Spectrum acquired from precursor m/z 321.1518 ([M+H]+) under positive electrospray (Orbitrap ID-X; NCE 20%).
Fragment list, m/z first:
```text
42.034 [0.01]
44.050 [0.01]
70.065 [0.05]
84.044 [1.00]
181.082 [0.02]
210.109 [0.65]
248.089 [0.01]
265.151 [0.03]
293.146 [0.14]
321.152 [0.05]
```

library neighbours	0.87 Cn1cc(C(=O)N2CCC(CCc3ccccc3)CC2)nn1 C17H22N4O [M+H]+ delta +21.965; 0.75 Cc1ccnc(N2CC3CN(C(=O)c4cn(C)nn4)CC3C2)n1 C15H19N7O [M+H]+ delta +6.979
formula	C16H18F2N4O
name	4-[(3,4-difluorophenyl)methyl]-1-(1-methyl-1H-1,2,3-triazole-4-carbonyl)piperidine
smiles	Fc1ccc(CC2CCN(C(=O)c3cn(C)nn3)CC2)cc1F
